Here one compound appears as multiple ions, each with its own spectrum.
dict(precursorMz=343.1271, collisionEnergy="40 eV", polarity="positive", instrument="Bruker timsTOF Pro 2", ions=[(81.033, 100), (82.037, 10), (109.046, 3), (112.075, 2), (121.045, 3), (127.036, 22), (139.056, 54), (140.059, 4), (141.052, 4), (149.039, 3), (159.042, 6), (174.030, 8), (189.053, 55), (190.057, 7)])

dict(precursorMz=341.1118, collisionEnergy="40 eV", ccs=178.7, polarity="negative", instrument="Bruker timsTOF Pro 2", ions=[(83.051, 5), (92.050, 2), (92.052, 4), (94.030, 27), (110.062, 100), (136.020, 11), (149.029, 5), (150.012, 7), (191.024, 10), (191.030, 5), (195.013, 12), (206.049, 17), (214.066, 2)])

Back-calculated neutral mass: 342.1198 from 343.1271 as [M+H]+, 342.1191 from 341.1118 as [M-H]-.
formula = C16H17F3N2O3
fragments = from the [M+H]+ precursor, 189.053 C9H8F3O+; 159.042 C8H6F3+; 139.056 C8H8FO+; 81.033 C5H5O+
smiles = COc1ccc(C(NC(=O)N(C)Cc2ccco2)C(F)F)cc1F
